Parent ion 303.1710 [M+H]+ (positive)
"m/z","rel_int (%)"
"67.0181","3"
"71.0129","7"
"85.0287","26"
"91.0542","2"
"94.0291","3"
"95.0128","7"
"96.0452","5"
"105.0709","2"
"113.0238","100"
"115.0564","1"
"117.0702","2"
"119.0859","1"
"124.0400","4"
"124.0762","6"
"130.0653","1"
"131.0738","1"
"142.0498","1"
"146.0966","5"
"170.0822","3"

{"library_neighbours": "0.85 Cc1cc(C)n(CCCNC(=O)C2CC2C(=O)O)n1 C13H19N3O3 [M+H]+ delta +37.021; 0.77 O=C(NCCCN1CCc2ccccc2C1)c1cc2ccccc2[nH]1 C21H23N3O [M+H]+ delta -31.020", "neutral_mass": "302.1630", "formula": "C17H22N2O3", "smiles": "O=C(O)C1CC1C(=O)NCCCN1CCc2ccccc2C1", "instrument": "Bruker timsTOF Pro 2", "collision_energy": "60 eV", "ccs": "173.2"}
